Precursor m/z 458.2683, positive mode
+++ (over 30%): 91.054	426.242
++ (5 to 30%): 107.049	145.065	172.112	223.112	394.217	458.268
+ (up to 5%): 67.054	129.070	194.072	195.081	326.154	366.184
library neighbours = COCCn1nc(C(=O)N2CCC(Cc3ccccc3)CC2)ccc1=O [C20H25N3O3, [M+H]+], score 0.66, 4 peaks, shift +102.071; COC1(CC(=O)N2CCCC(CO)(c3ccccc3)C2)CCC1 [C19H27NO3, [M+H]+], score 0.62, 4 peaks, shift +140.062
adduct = [M+H]+
neutral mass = 457.2617
candidate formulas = C20H41FNO7P (+1.2 ppm), C30H35NO3 (-1.5 ppm), C20H44NO6PS (-3.7 ppm), C22H36FN3O6 (+4.8 ppm); 47 CHNOPSFCl formulas within 5 ppm
formula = C30H35NO3
diagnostic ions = 91.054 = benzyl/tropylium
smiles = COC(OC)C1CCN(c2ccc(C3c4ccc(O)cc4CCC3c3ccccc3)cc2)CC1
instrument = Orbitrap ID-X
collision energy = NCE 20/30/60 merged
